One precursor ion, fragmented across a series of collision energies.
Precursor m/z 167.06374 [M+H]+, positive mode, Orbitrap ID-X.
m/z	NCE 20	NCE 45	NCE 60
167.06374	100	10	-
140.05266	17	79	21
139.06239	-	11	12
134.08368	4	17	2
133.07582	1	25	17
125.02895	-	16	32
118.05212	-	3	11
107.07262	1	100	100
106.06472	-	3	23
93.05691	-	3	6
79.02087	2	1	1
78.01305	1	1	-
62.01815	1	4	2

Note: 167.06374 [C8H11N2S+] is the top peak at low CE, replaced by 107.07262 [C7H9N+] once the energy is high.
Give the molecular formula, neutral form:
C8H10N2S
Class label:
Organoheterocyclic compounds > Pyridines and derivatives
Compound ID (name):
ethionamide
Structure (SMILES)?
CCc1cc(C(=N)S)ccn1
